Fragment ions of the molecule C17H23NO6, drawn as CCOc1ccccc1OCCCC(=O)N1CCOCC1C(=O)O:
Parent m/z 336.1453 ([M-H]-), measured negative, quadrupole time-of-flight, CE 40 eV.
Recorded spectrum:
108.022 51 C6H4O2-
109.029 100 C6H5O2-
130.051 17 C5H8NO3-
137.061 26 C8H9O2-
Collision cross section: 182.2
